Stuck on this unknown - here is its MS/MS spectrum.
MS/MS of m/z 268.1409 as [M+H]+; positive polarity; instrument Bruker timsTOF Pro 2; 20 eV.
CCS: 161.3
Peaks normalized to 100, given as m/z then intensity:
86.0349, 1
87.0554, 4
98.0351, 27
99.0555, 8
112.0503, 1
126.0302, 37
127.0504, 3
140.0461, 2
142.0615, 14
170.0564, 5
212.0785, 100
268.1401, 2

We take [M+H]+, so the intact neutral weighs 268.1409 - 1.0073 = 267.1336 Da.
For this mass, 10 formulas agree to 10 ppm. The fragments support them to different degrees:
C11H17N5O3 +1.8 ppm, 100%
C9H19F2N5S +2.6 ppm, 84%
C9H14FN9 -7.5 ppm, 70%
C11H17F4N3 -8.4 ppm, 64%
C11H17N5O3 accounts for m/z 98.0351 as C3H4N3O+, something the runner-up C9H19F2N5S cannot do.
Best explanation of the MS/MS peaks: C11H17N5O3 (+1.8 ppm, RDBE 6).
So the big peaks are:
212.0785 C7H10N5O3+, loss of butene (C4H8)
99.0555 C4H7N2O+, loss of C7H11N3O2
98.0351 C3H4N3O+, loss of C8H14N2O2
87.0554 C3H7N2O+, loss of C8H11N3O2
Structure: o1nc(COC)nc1Cn1cnn(C(C)(C)C)c1=O (C11H17N5O3).
